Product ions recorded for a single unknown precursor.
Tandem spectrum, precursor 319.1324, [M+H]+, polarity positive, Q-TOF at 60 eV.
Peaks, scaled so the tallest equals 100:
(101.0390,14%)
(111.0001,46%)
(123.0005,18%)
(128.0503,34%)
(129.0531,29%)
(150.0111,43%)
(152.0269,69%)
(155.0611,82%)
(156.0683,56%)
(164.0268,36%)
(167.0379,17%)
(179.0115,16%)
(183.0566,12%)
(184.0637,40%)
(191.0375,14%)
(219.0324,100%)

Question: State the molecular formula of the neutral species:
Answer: C16H19ClN4O
Question: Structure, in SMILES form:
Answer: Cc1c(C(=O)N(C)C2CCNC2)cnn1-c1ccccc1Cl
